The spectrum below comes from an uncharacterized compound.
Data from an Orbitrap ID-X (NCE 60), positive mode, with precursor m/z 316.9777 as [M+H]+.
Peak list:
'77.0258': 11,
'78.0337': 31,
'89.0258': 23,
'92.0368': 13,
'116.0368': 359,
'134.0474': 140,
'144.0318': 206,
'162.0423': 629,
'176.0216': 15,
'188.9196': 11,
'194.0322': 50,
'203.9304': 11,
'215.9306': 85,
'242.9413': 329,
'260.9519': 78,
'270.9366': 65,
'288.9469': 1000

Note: [M+H]+ assumed; M = 316.9777 - 1.0073 = 315.9704 Da.
Elemental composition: C10H9IN2O2, -1.4 ppm, RDBE 7.
Reading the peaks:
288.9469 C8H6IN2O2+, loss of ethylene (C2H4)
242.9413 C7H4IN2+, loss of C3H6O2 (methyl acetate or propionic acid)
162.0423 C8H6N2O2+, loss of C2H4I
144.0318 C8H4N2O+, loss of C2H6IO
116.0368 C7H4N2+, loss of C3H6IO2
Rough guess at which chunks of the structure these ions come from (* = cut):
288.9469 *OC(=O)c1cn2cc(I)ccc2n1
242.9413 *c1cn2cc(I)ccc2n1
162.0423 *OC(=O)c1cn2cc(*)ccc2n1
144.0318 *C(=O)c1cn2cc(*)ccc2n1
Answer: C10H9IN2O2, CCOC(=O)c1cn2cc(I)ccc2n1
